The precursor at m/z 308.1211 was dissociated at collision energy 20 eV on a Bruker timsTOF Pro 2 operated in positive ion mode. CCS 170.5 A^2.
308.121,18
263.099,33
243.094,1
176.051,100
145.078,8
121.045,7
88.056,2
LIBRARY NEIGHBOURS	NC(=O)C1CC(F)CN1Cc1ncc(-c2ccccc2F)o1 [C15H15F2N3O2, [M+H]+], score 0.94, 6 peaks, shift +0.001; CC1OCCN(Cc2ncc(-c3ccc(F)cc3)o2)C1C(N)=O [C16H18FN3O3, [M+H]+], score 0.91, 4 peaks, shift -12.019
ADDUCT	[M+H]+
CANDIDATE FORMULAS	C10H21N5O2S2 (+0.5 ppm), C15H15F2N3O2 (+1.9 ppm), C10H21F3NO4P (-7.2 ppm); 39 CHNOPSFCl formulas within 10 ppm
FORMULA	C15H15F2N3O2
FRAGMENTS	263.099 C14H13F2N2O+, 176.051 C10H7FNO+, 145.078 C6H10FN2O+
NEUTRAL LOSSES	CH3NO (formamide (or NH3 + CO)) to 263.099
SMILES	NC(=O)C1CC(F)CN1Cc1ncc(-c2cccc(F)c2)o1
